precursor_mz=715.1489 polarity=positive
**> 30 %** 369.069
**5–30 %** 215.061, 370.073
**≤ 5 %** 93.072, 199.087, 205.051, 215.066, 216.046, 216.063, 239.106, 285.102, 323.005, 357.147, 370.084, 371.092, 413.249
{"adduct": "[2M+Na]+", "formula": "C17H15FN2O3S", "smiles": "O=C(O)CC(NC(=O)Cc1c[nH]c2cc(F)ccc12)c1cccs1", "instrument": "Bruker timsTOF Pro 2", "collision_energy": "stepped 20/40/60 eV", "ccs": "254.9"}
